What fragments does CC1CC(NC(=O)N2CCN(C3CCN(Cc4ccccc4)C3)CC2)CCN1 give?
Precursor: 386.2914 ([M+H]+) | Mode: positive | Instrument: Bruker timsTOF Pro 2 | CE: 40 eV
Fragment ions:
Ion m/z	Relative	Annotation
141.103	100	C7H13N2O+
246.197	77	C15H24N3+
91.055	54	C7H7+
160.112	53	C11H14N+
98.097	31	C6H12N+
99.055	23	C4H7N2O+
218.165	15	C13H20N3+
120.081	11	C8H10N+
158.097	8	C11H12N+
127.111	7
134.097	4	C9H12N+
111.090	3	C6H11N2+
CCS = 193.8
